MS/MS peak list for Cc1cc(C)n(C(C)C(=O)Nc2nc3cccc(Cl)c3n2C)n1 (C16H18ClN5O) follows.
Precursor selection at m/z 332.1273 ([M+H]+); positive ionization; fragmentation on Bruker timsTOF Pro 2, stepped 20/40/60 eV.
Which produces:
MZ: [332.128,236.059,208.064,193.040,192.033,182.048,166.029,153.022,151.087,147.079,132.068,131.061,123.092,97.076,82.065]
I: [999,41,879,36,71,411,126,28,132,25,27,28,858,25,40]
